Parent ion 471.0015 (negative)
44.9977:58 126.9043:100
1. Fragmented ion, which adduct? [M+HCOO]-
2. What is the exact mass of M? 426.0030
3. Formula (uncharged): C18H16Cl2N2O2S2
4. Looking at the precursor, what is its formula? C19H17Cl2N2O4S2-
5. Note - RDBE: 11
6. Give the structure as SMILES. O=S1(=O)CC2N=C(SCc3c(Cl)cccc3Cl)N(c3ccccc3)C2C1
7. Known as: 2,6-dichlorobenzyl 5,5-dioxido-1-phenyl-3a,4,6,6a-tetrahydro-1H-thieno[3,4-d]imidazol-2-yl sulfide
8. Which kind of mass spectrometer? Orbitrap ID-X
9. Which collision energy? stepped or merged NCE 15/20/60
